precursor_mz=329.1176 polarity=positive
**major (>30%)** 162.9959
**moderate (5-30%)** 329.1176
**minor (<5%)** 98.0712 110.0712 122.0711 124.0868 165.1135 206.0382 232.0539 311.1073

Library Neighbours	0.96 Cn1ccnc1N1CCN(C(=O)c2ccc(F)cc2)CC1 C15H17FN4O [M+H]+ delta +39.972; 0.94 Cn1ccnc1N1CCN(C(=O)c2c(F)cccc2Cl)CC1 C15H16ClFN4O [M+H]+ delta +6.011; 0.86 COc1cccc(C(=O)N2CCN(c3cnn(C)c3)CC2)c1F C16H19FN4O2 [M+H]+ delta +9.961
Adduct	[M+H]+
Neutral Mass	328.1106
Formula	C15H16N6OS
Fragments	311.1073 C15H15N6S+; 165.1135 C8H13N4+; 162.9959 C7H3N2OS+; 124.0868 C6H10N3+
Groups	amide, benzene ring, piperazine, imidazole
Smiles	Cn1ccnc1N1CCN(C(=O)c2ccc3nsnc3c2)CC1
Instrument	Orbitrap ID-X
Collision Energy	NCE 45%
